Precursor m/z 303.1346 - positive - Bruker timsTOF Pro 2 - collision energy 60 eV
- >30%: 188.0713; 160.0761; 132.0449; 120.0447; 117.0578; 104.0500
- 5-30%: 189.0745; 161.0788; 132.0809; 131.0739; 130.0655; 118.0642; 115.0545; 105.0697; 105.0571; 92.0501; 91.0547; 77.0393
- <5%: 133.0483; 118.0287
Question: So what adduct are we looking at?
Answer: [M+H]+
Question: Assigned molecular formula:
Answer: C16H18N2O4
Question: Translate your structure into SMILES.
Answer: O=C(NC1CC(C(=O)O)C1)c1ccc(N2CCCC2=O)cc1
Question: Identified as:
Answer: (1s,3s)-3-[4-(2-oxopyrrolidin-1-yl)benzamido]cyclobutane-1-carboxylic acid
